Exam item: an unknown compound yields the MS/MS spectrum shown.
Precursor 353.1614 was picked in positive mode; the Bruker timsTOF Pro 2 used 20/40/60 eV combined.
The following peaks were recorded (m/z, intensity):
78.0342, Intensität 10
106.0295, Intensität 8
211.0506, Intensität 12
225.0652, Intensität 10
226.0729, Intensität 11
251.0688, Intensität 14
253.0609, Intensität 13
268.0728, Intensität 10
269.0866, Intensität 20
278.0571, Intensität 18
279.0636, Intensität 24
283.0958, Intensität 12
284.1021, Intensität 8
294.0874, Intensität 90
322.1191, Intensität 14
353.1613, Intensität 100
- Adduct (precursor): [M+H]+
- Molecular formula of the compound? C19H20N4O3
- Can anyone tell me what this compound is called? (3R)-1-[6-(2-methoxyphenyl)-3-methyl-[1,2]oxazolo[5,4-b]pyridine-4-carbonyl]pyrrolidin-3-amine
- Structure, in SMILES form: COc1ccccc1-c1cc(C(=O)N2CCC(N)C2)c2c(C)noc2n1
